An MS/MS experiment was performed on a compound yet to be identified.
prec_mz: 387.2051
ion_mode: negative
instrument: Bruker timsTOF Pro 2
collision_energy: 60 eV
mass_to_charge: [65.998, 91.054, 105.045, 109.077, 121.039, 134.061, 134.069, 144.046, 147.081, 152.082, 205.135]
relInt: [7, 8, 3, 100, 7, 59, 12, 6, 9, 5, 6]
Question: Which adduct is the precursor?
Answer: [M+HCOO]-
Question: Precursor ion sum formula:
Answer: C20H27N4O4-
Question: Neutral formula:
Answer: C19H26N4O2
Question: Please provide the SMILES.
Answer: CCCn1cc(C(=O)NC(C)C(C)NC(=O)c2ccccc2C)cn1
